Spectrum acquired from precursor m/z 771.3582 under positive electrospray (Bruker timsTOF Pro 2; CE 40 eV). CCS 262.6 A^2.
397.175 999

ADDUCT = [2M+Na]+
FORMULA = C20H26N2O5
